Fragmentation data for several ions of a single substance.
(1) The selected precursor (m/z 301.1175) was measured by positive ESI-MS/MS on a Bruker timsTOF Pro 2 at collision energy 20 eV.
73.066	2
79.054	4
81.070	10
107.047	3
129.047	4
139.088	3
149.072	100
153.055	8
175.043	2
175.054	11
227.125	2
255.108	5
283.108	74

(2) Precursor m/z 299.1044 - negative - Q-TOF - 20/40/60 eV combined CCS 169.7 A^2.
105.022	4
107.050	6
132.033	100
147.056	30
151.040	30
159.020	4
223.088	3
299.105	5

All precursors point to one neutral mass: 300.1102 from 301.1175 as [M+H]+, 300.1117 from 299.1044 as [M-H]-.
Formula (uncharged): C16H16N2O4
Interpreted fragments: from the [M-H]- precursor, 159.020 C8H3N2O2-; 151.040 C8H7O3-; 147.056 C8H7N2O-; 132.033 C7H4N2O-; 107.050 C7H7O-
Candidate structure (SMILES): O=C(Nc1cc(C#N)ccc1OC)C1CC=CCC1C(=O)O
